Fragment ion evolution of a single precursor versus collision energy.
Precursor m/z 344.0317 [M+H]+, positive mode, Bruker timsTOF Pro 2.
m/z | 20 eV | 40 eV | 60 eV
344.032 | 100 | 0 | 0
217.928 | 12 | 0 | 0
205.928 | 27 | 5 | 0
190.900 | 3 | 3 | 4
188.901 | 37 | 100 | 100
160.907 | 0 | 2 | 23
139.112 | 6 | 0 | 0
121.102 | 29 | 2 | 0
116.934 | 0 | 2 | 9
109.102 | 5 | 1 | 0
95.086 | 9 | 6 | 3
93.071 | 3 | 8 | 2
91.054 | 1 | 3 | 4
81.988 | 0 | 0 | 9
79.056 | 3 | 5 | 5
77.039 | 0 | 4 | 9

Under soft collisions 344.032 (C14H19BrNO2S+) leads; under hard collisions 188.901 (C5H2BrOS+) leads.
What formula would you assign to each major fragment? 217.928 C6H5BrNOS+, 205.928 C5H5BrNOS+, 188.901 C5H2BrOS+, 160.907 C4H2BrS+, 121.102 C9H13+
Formula: C14H18BrNO2S
Structure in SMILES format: O=C(NCC1CCC12CCOCC2)c1cc(Br)cs1
Exam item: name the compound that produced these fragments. 4-bromo-N-({7-oxaspiro[3.5]nonan-1-yl}methyl)thiophene-2-carboxamide
